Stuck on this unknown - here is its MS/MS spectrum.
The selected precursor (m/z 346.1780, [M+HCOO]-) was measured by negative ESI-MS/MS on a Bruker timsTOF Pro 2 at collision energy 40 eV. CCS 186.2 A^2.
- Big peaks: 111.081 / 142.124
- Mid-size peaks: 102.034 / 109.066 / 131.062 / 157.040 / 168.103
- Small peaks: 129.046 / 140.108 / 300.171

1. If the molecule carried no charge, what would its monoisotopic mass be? 301.1790
2. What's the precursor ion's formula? C18H24N3O4-
3. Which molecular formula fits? C17H23N3O2
4. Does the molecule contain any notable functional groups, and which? alcohol; nitrile; urea; benzene ring
5. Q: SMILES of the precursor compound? CC1(CNC(=O)NCc2cccc(C#N)c2)CCCCC1O
